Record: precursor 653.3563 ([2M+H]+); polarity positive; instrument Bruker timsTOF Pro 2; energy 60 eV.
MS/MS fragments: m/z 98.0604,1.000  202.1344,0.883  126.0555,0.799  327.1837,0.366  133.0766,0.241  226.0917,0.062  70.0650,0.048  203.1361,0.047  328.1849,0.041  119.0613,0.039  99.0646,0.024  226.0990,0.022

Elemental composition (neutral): C18H22N4O2
Ion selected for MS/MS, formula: C36H45N8O4+
Structure, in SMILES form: O=C1CCCN1CC(=O)N1CCCC(c2c[nH]c3ncccc23)C1
